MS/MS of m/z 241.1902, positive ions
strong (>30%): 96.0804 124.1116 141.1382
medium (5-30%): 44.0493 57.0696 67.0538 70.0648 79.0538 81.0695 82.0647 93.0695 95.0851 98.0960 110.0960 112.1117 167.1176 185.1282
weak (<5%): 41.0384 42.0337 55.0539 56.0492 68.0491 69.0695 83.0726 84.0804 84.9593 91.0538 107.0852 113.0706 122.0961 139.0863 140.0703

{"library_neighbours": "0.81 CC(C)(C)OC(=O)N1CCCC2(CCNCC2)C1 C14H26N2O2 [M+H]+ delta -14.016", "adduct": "[M+H]+", "formula": "C13H24N2O2", "precursor_ion": "C13H25N2O2+", "fragments": "141.1382 C8H17N2+, 124.1116 C8H14N+, 110.0960 C7H12N+, 96.0804 C6H10N+, 70.0648 C4H8N+", "diagnostic_ions": "57.0696 = butyl cation", "smiles": "CC(C)(C)OC(=O)N1CCC2NCCCC2C1", "instrument": "Orbitrap ID-X", "collision_energy": "NCE 60%"}
